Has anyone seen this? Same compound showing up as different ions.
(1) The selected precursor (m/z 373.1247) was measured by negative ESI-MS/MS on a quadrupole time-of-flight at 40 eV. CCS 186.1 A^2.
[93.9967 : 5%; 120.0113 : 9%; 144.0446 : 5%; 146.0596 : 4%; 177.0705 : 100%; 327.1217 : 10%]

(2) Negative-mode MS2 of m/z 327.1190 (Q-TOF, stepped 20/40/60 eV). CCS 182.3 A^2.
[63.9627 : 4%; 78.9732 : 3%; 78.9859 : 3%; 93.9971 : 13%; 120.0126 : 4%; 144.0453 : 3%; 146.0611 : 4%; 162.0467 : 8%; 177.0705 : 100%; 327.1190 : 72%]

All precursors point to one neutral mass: 328.1265 from 373.1247 as [M+HCOO]-, 328.1263 from 327.1190 as [M-H]-.
FORMULA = C15H21FN2O3S
FRAGMENTS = from the [M+HCOO]- precursor, 177.0705 C6H13N2O2S-, 146.0596 C9H8NO-, 144.0446 C9H6NO-, 93.9967 CH4NO2S-
SMILES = N1(C(=O)CCc2ccccc2F)CCC(NS(C)(=O)=O)CC1
